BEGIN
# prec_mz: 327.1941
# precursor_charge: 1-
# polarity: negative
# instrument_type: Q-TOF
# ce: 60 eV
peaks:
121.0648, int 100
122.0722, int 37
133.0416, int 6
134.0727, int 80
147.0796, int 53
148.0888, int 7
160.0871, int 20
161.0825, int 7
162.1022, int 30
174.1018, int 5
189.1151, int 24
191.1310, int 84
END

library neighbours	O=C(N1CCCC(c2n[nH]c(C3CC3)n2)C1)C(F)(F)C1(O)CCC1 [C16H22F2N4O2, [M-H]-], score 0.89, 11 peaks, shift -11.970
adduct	[M-H]-
formula	C17H24N6O
fragments	191.1310 C10H15N4-, 134.0727 C7H8N3-, 122.0722 C6H8N3-
smiles	C1(c2n[nH]c(C3CC3)n2)CCCN(C(=O)c2cn(C)nc2CC)C1
